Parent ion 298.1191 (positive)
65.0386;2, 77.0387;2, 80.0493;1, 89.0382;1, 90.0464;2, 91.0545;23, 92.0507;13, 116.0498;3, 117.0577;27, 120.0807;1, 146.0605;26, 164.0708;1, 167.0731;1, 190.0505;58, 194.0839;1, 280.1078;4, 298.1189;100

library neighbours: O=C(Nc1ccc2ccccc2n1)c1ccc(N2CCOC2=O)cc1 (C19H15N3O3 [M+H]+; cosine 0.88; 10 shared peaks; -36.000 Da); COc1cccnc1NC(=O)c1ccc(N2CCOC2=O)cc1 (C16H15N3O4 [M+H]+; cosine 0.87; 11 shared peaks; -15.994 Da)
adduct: [M+H]+
candidate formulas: C9H21ClN5O2P (-1.1 ppm), C16H15N3O3 (+1.6 ppm), C13H16FN3O4 (-2.2 ppm), C10H16N7O2P (+5.1 ppm); 33 CHNOPSFCl formulas within 10 ppm
formula: C16H15N3O3
fragments: 280.1078 C16H14N3O2+; 190.0505 C10H8NO3+; 146.0605 C9H8NO+; 117.0577 C8H7N+; 92.0507 C6H6N+
smiles: O=C(NCc1cccnc1)c1ccc(N2CCOC2=O)cc1
instrument: Bruker timsTOF Pro 2
collision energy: 20/40/60 eV combined
ccs: 164.5
